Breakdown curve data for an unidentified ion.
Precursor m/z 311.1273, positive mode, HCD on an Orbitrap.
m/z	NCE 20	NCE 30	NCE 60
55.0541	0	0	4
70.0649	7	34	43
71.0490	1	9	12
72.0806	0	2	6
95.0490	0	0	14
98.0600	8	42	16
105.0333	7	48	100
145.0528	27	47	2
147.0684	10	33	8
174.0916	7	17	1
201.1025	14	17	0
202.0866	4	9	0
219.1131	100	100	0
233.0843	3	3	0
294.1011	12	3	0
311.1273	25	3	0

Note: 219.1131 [C12H15N2O2+] is the top peak at low CE, replaced by 105.0333 [C7H5O+] once the energy is high.
Fragmented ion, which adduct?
[M+H]+
Annotate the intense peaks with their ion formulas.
294.1011 C14H17ClN3O2+, 219.1131 C12H15N2O2+, 201.1025 C12H13N2O+, 174.0916 C11H12NO+, 147.0684 C6H12ClN2+, 145.0528 C6H10ClN2+, 105.0333 C7H5O+, 98.0600 C5H8NO+
Anyone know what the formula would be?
C14H19ClN4O2
Which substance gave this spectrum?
Cl-amidine
Connectivity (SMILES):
NC(=O)C(CCCN=C(N)CCl)NC(=O)c1ccccc1
